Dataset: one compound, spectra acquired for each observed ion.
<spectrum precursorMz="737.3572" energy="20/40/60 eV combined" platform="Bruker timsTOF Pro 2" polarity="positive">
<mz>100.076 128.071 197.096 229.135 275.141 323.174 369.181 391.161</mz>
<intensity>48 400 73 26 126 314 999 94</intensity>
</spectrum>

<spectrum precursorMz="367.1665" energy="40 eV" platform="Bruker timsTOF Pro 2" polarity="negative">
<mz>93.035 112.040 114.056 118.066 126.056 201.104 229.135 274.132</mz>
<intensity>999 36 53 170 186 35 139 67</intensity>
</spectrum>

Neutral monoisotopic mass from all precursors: 368.1750 from 737.3572 as [2M+H]+, 368.1738 from 367.1665 as [M-H]-.
Formula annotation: C21H24N2O4. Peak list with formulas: from the [2M+H]+ precursor, 369.181 C21H25N2O4+, 323.174 C20H23N2O2+, 275.141 C15H19N2O3+, 197.096 C14H13O+, 128.071 C6H10NO2+. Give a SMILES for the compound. c1(COc2ccccc2)ccc(CNC(=O)CN2CCCC2C(=O)O)cc1.
